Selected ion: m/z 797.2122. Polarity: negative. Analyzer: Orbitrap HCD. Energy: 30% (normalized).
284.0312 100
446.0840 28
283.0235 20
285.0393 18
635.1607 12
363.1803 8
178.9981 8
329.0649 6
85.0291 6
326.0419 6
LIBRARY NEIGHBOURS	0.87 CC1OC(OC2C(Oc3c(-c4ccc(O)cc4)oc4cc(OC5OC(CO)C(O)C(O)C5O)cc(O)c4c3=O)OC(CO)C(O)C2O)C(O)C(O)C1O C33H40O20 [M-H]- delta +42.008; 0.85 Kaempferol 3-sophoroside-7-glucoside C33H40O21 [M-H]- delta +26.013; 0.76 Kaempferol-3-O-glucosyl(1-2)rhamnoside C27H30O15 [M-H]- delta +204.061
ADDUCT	[M-H]-
NEUTRAL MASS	798.2219
FORMULA	C35H42O21
FRAGMENTS	635.1607 C29H31O16-, 446.0840 C21H18O11-, 285.0393 C15H9O6-, 284.0312 C15H8O6-, 283.0235 C15H7O6-
NEUTRAL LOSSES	C6H10O5 (an anhydrohexose) to 635.1607
CLASS	Flavonoids / Flavonoid glycosides
SMILES	CC(=O)OCC1OC(Oc2c(-c3ccc(O)cc3)oc3cc(OC4OC(CO)C(O)C(O)C4O)cc(O)c3c2=O)C(OC2OC(C)C(O)C(O)C2O)C(O)C1O
